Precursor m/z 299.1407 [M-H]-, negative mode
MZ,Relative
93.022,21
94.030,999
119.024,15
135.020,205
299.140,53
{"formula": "C17H20N2O3", "fragments": "135.020 C6H3N2O2-; 94.030 C5H4NO-", "groups": "amide; benzene ring; pyridine", "smiles": "CC(C)OCc1ccc(CNC(=O)c2ccc(O)nc2)cc1", "instrument": "Bruker timsTOF Pro 2", "collision_energy": "40 eV", "ccs": "189.2"}
